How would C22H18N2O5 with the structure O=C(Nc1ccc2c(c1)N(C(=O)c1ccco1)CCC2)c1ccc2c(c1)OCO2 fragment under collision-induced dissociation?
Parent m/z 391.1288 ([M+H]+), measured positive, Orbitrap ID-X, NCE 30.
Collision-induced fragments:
strong (>30%): 149.0231
medium (5-30%): 225.1022 295.0713
weak (<5%): 373.1176
